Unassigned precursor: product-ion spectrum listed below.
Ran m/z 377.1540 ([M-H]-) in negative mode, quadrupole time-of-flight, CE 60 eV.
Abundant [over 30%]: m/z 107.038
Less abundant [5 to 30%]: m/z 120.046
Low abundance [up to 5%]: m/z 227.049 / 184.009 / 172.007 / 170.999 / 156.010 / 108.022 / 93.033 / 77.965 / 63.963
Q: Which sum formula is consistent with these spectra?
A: C19H26N2O4S
Q: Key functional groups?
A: tertiary amine; sulfonamide; benzene ring; furan
Q: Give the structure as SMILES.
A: Cc1ccc(C2CCCCCN2CCOc2ccc(S(N)(=O)=O)cc2)o1
Q: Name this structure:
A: 4-{2-[2-(5-methylfuran-2-yl)azepan-1-yl]ethoxy}benzene-1-sulfonamide
